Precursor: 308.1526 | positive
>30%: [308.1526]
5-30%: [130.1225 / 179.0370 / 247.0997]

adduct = [M+H]+
neutral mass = 307.1451
formula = C16H22ClN3O
precursor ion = C16H23ClN3O+
fragments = 247.0997 C14H16ClN2+, 179.0370 C9H8ClN2+, 130.1225 C7H16NO+
rdbe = 7
name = Cletoquine
smiles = c12cc(Cl)ccc1c(NC(C)CCCNCCO)ccn2
instrument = Orbitrap ID-X
collision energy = 20% (normalized)
